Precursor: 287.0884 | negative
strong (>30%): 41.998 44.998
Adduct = [M+HCOO]-
Formula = C10H14N2O5
Precursor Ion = C11H15N2O7-
Fragments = 41.998 CNO-
Diagnostic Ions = 41.998 = cyanate
Np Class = Carbohydrates; Nucleosides
Smiles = Cc1cn(C2CC(O)C(CO)O2)c(=O)[nH]c1=O
Name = Telbivudine
Reported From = Streptomyces piomogenus, Homo sapiens, Fritillaria thunbergii and others
Instrument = Orbitrap ID-X
Collision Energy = NCE 60%
